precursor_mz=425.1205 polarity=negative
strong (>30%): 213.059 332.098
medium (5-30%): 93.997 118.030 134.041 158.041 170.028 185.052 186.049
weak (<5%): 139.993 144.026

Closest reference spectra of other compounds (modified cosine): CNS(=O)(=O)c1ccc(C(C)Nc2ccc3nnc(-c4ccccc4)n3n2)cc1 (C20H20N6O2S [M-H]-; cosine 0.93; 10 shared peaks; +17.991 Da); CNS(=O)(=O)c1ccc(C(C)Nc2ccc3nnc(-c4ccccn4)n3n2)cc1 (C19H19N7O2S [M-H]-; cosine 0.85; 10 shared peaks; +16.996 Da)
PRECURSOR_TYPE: [M-H]-
Suggest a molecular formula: C20H19FN6O2S
Please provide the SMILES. CNS(=O)(=O)c1ccc(C(C)Nc2ccc3nnc(-c4ccc(F)cc4)n3n2)cc1
Which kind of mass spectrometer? Bruker timsTOF Pro 2
CE: 60 eV
Collision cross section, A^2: 190.6
